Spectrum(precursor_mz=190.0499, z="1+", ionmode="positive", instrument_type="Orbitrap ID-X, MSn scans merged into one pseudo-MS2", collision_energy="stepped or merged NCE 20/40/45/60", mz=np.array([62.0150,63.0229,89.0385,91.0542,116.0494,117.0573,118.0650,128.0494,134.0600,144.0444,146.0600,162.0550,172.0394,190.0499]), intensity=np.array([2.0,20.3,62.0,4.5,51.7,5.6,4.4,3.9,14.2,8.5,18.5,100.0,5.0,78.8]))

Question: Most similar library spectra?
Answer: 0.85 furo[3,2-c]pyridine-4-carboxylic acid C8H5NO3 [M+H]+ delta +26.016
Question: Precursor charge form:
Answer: [M+H]+
Question: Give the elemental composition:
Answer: C10H7NO3
Question: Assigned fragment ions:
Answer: 172.0394 C10H6NO2+; 162.0550 C9H8NO2+; 146.0600 C9H8NO+; 144.0444 C9H6NO+; 128.0494 C9H6N+; 118.0650 C8H8N+; 117.0573 C8H7N+; 116.0494 C8H6N+
Question: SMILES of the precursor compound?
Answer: O=C(O)c1ncc2ccccc2c1O
